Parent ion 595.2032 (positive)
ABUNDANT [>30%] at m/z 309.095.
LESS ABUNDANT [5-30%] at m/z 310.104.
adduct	[2M+Na]+
formula	C14H14N4O3
precursor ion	C28H28N8NaO6+
instrument	Bruker timsTOF Pro 2
collision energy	20 eV
ccs	231.5
